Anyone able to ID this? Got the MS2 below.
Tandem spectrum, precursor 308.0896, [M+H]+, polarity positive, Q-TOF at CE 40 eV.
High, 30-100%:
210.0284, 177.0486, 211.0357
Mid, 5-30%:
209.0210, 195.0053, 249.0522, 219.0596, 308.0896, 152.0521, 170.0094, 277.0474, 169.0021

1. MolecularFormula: C14H17N3OS2
2. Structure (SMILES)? Cc1nc(SC2CCN(C)C2=O)c2c(C)c(C)sc2n1
